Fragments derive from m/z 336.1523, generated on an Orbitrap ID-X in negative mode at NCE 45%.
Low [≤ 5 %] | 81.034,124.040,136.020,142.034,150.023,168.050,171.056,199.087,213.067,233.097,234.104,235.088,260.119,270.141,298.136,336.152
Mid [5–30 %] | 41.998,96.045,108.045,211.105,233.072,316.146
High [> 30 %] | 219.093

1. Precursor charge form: [M-H]-
2. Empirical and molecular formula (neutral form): C17H21F2N3O2
3. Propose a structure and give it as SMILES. O=C1CCCC(C(=O)Nc2cc(F)c(F)cc2N2CCCCC2)N1
